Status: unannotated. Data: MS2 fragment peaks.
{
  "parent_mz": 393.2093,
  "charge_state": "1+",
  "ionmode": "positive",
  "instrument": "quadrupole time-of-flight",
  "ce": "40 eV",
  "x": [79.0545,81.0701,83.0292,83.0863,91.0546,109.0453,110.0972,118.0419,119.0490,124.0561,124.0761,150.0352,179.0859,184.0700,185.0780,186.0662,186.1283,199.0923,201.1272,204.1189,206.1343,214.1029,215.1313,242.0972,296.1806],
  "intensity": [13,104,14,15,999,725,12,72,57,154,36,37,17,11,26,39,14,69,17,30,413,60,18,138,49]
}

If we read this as [M+H]+, the neutral should be 393.2093 - 1.0073 = 392.2020 Da.
Neutral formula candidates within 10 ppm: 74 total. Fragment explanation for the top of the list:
C20H26F2N4O2 -0.9 ppm, 96%
C23H25FN4O +2.0 ppm, 100%
C13H23F3N10O +3.0 ppm, 100%
C15H29FN6O3S +3.7 ppm, 95%
No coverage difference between C23H25FN4O and C13H23F3N10O was observed; formula = C23H25FN4O (+2.0 ppm, RDBE 13).
Fragment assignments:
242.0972 C15H13FNO+, loss of C8H13N3
214.1029 C14H13FN+, loss of C9H13N3O
206.1343 C13H17FN+, loss of C10H9N3O
124.0561 C7H7FN+, loss of C16H19N3O
109.0453 C7H6F+, loss of C16H20N4O; fluorobenzyl
91.0546 C7H7+, loss of C16H19FN4O; benzyl/tropylium
81.0701 C6H9+, loss of C17H17FN4O
Which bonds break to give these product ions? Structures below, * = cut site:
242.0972 *Cc1ccc(C(=O)N(*)Cc2ccc(F)cc2)cc1
206.1343 *N(Cc1ccc(F)cc1)C1CCCCC1
124.0561 *N(*)Cc1ccc(F)cc1
109.0453 *Cc1ccc(F)cc1
Correct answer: O=C(c1ccc(Cn2cncn2)cc1)N(Cc1ccc(F)cc1)C1CCCCC1 with formula C23H25FN4O
